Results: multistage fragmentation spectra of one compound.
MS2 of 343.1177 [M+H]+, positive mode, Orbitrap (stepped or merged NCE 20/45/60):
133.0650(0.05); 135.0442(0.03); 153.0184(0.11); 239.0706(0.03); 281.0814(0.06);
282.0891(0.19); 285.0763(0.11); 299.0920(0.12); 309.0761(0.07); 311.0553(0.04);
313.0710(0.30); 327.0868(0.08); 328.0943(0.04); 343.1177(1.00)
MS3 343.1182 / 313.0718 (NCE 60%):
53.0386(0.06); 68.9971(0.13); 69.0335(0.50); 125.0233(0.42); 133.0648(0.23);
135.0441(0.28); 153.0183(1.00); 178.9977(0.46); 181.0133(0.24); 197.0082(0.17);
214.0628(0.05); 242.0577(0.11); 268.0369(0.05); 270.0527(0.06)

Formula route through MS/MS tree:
C19H19O6+, minus C2H6 gives C17H13O6+
Deduce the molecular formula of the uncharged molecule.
C19H18O6
What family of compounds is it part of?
O-methylated flavonoids
Structural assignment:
COc1ccc(-c2cc(=O)c3c(OC)c(OC)c(OC)cc3o2)cc1
Proposed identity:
Scutellarein tetramethyl ether
Where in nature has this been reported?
Orthosiphon grandiflorus, Orthosiphon aristatus, Citrus reticulata, Citrus deliciosa, among others
